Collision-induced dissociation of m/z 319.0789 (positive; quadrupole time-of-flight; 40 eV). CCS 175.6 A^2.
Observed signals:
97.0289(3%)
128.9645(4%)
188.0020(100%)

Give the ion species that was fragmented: [M+H]+
Monoisotopic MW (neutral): 318.0708
Candidate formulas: C12H18N2O4S2 (+2.6 ppm), C15H14F4OS (+4.6 ppm), C10H21ClFN2O2PS (-5.6 ppm), C12H12F6O3 (+8.0 ppm); 79 CHNOPSFCl formulas within 10 ppm
Formula: C12H18N2O4S2
Major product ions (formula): 188.0020 C6H6NO4S+, 128.9645 C4HO3S+
Moieties: amide; sulfonamide; thioether; furan
Enter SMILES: CCC1CN(C(=O)c2cc(S(N)(=O)=O)oc2C)CCS1
